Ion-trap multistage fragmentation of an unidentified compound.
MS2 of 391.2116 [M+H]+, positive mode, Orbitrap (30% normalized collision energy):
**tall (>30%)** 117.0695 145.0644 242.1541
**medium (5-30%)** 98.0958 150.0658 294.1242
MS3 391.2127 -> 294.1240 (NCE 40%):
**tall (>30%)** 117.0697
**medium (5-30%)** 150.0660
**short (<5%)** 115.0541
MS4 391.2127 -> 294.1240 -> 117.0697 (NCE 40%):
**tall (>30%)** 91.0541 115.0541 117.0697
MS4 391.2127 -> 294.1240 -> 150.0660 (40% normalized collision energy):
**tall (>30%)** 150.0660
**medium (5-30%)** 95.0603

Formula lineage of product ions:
C23H27N4O2+ -(C6H11N)-> C17H16N3O2+ -(C8H7N3O2)-> C9H9+
C23H27N4O2+ -(C6H11N)-> C17H16N3O2+ -(C10H8O)-> C7H8N3O+
State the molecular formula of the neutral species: C23H26N4O2. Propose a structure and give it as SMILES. Cc1cn2nc(OCC3CCN(C(=O)C4(c5ccccc5)CC4)CC3)ccc2n1.
